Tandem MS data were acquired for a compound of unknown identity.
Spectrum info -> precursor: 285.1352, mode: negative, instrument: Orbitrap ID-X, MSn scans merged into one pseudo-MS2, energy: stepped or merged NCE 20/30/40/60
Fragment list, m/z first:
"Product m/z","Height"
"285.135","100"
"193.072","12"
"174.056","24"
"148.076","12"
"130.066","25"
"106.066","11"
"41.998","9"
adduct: [M-H]-
formula: C15H18N4O2
smiles: Cc1ccc(C(=O)NCC(=O)NCc2ccn(C)n2)cc1
